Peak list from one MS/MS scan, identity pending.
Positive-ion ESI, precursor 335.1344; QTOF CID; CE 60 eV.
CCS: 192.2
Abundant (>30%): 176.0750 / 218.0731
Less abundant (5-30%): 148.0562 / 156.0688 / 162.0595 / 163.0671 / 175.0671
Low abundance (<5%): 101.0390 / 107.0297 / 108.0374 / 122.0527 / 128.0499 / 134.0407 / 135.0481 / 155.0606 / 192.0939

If [M+H]+ is correct, the neutral compound is 335.1344 - 1.0073 = 334.1271 Da.
63 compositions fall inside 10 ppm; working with C16H19FN4OS (+2.3 ppm; RDBE 9).
Annotated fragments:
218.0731 C11H9FN3O+, loss of C5H11NS
192.0939 C10H11FN3+, loss of C6H9NOS
176.0750 C10H9FN2+, loss of C6H11N2OS
175.0671 C10H8FN2+, loss of C6H12N2OS
163.0671 C9H8FN2+, loss of C7H12N2OS
162.0595 C9H7FN2+, loss of C7H13N2OS
128.0499 C9H6N+, loss of C7H14FN3OS
Give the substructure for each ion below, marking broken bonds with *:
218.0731 *C(=O)NCc1ccc(-n2ccnc2)c(F)c1
192.0939 *NCc1ccc(-n2ccnc2)c(F)c1
176.0750 *Cc1ccc(-n2ccnc2)c(F)c1
175.0671 *Cc1ccc(-n2ccnc2)c(F)c1
Pretty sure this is O=C(NCc1ccc(-n2ccnc2)c(F)c1)NC1CCSCC1 - formula checks out as C16H19FN4OS.
